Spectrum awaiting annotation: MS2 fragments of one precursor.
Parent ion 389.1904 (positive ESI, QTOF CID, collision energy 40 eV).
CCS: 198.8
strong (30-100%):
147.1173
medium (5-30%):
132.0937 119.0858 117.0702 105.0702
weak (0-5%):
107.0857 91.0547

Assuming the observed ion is [M+H]+, M is 389.1904 - 1.0073 = 388.1831 Da.
Of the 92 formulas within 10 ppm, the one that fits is C21H28N2O3S (+2.7 ppm, RDBE 9).
Diagnostic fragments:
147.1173 C11H15+, loss of C10H14N2O3S
132.0937 C10H12+, loss of C11H17N2O3S
119.0858 C9H11+, loss of C12H18N2O3S
117.0702 C9H9+, loss of C12H20N2O3S
105.0702 C8H9+, loss of C13H20N2O3S
Solution: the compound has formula C21H28N2O3S and SMILES Cc1ccc(S(C)(=O)=O)cc1NC(=O)CNCc1ccc(C(C)(C)C)cc1.
